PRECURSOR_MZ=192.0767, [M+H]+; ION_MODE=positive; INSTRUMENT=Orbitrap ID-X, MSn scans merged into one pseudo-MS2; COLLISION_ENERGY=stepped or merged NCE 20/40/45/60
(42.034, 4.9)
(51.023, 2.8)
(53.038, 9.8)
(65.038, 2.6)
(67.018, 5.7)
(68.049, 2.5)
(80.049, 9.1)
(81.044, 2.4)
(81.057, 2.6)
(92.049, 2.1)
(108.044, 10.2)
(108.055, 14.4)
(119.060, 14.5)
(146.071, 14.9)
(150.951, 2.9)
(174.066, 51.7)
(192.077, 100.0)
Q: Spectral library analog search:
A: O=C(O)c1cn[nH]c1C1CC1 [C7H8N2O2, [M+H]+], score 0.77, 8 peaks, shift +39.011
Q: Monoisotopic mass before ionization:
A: 191.0695
Q: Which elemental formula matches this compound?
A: C9H9N3O2
Q: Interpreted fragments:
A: 174.066 C9H8N3O+, 146.071 C8H8N3+
Q: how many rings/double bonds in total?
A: 7
Q: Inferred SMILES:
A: Cc1nc2ccnn2c(C)c1C(=O)O
Q: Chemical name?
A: 5,7-dimethylpyrazolo[1,5-a]pyrimidine-6-carboxylic acid
